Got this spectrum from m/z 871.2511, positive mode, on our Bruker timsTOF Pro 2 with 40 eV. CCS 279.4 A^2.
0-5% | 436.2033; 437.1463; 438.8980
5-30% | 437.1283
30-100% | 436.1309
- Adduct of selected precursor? [2M+H]+
- MolecularFormula: C20H23Cl2N5O2
- Ion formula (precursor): C40H47Cl4N10O4+
